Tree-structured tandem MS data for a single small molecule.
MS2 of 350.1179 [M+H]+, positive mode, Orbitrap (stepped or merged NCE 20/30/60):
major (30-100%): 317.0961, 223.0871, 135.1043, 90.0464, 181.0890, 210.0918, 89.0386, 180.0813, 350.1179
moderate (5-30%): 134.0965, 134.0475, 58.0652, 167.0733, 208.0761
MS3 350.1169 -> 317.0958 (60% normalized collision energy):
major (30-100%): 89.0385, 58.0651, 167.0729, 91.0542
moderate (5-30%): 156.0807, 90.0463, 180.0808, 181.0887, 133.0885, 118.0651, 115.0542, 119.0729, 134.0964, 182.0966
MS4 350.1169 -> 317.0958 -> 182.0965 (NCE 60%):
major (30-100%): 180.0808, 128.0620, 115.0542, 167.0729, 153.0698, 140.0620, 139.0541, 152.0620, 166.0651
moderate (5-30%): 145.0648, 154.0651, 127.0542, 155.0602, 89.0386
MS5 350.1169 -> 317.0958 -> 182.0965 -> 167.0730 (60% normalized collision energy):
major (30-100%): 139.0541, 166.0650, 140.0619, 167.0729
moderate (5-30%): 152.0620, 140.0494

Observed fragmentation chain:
C16H20N3O4S+ -(H3NO)-> C16H17N2O3S+
formula: C16H19N3O4S
smiles: CN(C)Cc1ccc(S(=O)(=O)n2ccc(C=CC(=O)NO)c2)cc1
name: Resminostat
